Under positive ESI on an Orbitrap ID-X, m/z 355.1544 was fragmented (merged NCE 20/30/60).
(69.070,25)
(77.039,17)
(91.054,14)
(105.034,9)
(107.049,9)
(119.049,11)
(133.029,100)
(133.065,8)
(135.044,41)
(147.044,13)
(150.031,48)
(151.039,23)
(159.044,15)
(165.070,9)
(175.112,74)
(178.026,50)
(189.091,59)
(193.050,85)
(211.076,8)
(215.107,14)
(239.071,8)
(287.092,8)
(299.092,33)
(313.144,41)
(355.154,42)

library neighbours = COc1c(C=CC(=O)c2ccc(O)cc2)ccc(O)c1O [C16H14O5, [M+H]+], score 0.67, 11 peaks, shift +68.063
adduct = [M+H]+
formula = C21H22O5
fragments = 193.050 C10H9O4+, 175.112 C12H15O+, 133.029 C8H5O2+
np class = Shikimates and Phenylpropanoids; Flavonoids; Chalcones
name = Licochalcone D
smiles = COc1c(C=CC(=O)c2ccc(O)c(CC=C(C)C)c2)ccc(O)c1O
